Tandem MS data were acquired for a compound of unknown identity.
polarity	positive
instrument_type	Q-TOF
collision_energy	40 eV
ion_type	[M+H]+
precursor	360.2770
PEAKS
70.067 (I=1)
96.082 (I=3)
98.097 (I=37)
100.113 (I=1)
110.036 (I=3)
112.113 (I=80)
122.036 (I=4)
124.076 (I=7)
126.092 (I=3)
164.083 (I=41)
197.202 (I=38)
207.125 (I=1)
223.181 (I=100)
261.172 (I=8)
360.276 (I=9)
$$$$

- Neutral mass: 359.2685
- Which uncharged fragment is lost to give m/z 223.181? C7H11N3
- Composition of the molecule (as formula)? C20H33N5O
- What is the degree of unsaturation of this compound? 7
- 2D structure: CC1CCN(CC2CCCN(C(=O)Nc3cnn(CC4CC4)c3)C2)CC1
